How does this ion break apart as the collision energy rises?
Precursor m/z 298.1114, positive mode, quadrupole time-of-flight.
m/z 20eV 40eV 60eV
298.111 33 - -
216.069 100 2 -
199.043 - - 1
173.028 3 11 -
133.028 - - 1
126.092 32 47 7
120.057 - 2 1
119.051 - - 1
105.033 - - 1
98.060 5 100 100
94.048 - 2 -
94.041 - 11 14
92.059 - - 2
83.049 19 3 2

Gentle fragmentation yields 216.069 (C9H14NO3S+) as the main ion, while stronger fragmentation makes 98.060 (C5H8NO+) the main ion.
Question: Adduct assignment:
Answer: [M+H]+
Question: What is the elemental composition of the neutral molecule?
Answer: C14H19NO4S
Question: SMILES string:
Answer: c1(OCCNC(=O)C2CCC2)ccc(S(C)(=O)=O)cc1
